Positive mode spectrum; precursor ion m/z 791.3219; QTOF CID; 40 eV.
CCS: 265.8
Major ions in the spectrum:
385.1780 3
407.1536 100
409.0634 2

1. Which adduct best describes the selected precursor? [2M+Na]+
2. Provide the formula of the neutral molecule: C19H23F3N2O3
